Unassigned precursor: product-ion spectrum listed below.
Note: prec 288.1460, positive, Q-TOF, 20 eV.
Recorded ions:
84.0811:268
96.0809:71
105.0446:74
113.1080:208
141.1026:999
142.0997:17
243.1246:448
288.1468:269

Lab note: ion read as [M+H]+, so M = 288.1460 - 1.0073 = 287.1387 Da.
With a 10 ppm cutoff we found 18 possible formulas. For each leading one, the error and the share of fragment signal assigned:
C14H17N5O2 +1.7 ppm, 100%
C11H18FN5O3 -2.2 ppm, 100%
C12H22N3O3P -4.0 ppm, 100%
Result: C14H17N5O2 (+1.7 ppm, RDBE 9). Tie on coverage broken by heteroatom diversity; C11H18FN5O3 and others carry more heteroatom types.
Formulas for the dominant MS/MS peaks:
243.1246 C13H15N4O+, loss of formamide (or NH3 + CO) (CH3NO)
141.1026 C7H13N2O+, loss of C7H5N3O
113.1080 C6H13N2+, loss of C8H5N3O2
96.0809 C6H10N+, loss of C8H8N4O2
84.0811 C5H10N+, loss of C9H8N4O2; tetrahydropyridinium (piperidine type)
These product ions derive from NC(=O)C1CCCCN1Cc1nc(-c2cccnc2)no1, molecular formula C14H17N5O2.
